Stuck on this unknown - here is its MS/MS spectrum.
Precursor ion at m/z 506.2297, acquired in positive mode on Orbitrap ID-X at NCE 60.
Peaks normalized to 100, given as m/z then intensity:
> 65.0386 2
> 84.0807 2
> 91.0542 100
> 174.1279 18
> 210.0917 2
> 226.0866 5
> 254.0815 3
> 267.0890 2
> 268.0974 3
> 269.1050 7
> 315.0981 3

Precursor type [M+H]+; M(neutral) = 506.2297 - 1.0073 = 505.2224 Da.
Elemental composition C28H31N3O6 (+2.3 ppm, RDBE 15), picked from 125 formulas within 5 ppm.
Assigned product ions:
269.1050 C16H15NO3+, loss of C12H17N2O3
226.0866 C14H12NO2+, loss of C14H20N2O4
174.1279 C12H16N+, loss of C16H16N2O6
91.0542 C7H7+, loss of C21H25N3O6; benzyl/tropylium
Pieces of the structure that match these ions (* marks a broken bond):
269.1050 *C(=O)C1=C(C)NC(C)=C(C(=O)OC)C1c1cccc(*)c1
174.1279 *C1CCCN(Cc2ccccc2)C1
91.0542 *Cc1ccccc1
This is Benidipine (C28H31N3O6): COC(=O)C1=C(C)NC(C)=C(C(=O)OC2CCCN(Cc3ccccc3)C2)C1c1cccc([N+](=O)[O-])c1
Chemical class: Piperidines / Benzylpiperidines
